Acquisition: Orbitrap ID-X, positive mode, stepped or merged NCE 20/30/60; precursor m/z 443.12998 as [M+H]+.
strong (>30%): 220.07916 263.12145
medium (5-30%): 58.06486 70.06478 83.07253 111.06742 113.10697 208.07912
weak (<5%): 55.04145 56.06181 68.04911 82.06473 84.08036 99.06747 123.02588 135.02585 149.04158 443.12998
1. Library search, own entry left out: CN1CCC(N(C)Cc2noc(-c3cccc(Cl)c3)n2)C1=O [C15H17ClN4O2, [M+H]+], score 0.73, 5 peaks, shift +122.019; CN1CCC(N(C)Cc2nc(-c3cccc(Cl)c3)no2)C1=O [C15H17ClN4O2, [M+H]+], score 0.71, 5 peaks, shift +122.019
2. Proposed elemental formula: C22H23ClN4O2S
3. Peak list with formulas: 263.12145 C14H19N2OS+, 220.07916 C12H14NOS+, 113.10697 C6H13N2+, 83.07253 C5H9N+, 70.06478 C4H8N+
4. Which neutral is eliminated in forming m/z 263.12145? C8H5ClN2O
5. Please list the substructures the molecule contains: amide, tertiary amine, thioether, benzene ring, aryl chloride
6. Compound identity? 1-(4-{[3-(4-CHLOROPHENYL)-1,2,4-OXADIAZOL-5-YL]METHYL}-1,4-DIAZEPAN-1-YL)-2-(PHENYLSULFANYL)ETHAN-1-ONE
7. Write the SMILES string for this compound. O=C(CSc1ccccc1)N1CCCN(Cc2nc(-c3ccc(Cl)cc3)no2)CC1
